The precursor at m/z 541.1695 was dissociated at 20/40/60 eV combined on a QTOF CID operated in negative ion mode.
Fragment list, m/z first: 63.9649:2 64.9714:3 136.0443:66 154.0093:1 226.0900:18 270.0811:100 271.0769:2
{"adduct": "[2M-H]-", "neutral_mass": "271.0878", "formula": "C12H17NO4S", "fragments": "270.0811 C12H16NO4S-, 226.0900 C11H16NO2S-, 136.0443 C4H10NO2S-, 64.9714 HO2S-", "smiles": "c1(S(=O)(=O)N(CC)CC)cc(C(=O)O)ccc1C"}
